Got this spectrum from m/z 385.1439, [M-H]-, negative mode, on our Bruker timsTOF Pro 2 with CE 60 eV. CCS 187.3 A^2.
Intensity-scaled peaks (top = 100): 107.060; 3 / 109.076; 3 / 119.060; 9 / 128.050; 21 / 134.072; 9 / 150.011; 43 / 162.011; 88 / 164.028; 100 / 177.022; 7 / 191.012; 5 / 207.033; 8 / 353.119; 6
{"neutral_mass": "386.1510", "precursor_ion": "C20H22ClN4O2-", "fragments": "164.028 C9H7ClN-; 162.011 C9H5ClN-; 150.011 C8H5ClN-; 128.050 C9H6N-; 119.060 C7H7N2-", "formula": "C20H23ClN4O2", "rdbe": "11", "groups": "amide; methoxy; benzene ring; indole; pyrazole; aryl chloride", "smiles": "COCCn1cc2c(n1)C(NC(=O)Cc1c[nH]c3ccc(Cl)cc13)CCC2"}
